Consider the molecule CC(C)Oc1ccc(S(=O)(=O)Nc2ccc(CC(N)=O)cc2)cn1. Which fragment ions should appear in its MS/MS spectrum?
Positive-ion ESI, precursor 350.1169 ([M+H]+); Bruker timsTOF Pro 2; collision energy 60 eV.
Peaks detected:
Mass:
106.0657; 94.0297; 95.0369; 77.0398; 104.0501; 160.0070; 110.0241; 132.0449; 105.0577; 157.9914; 79.0550; 94.0659; 122.0607
Abund:
100; 23; 16; 9; 7; 7; 5; 5; 5; 5; 4; 3; 3
label:
C7H8N+; C5H4NO+; C5H5NO+; C6H5+; C7H6N+; C5H6NO3S+; -; C8H6NO+; C7H7N+; C5H4NO3S+; C6H7+; C6H8N+; C7H8NO+
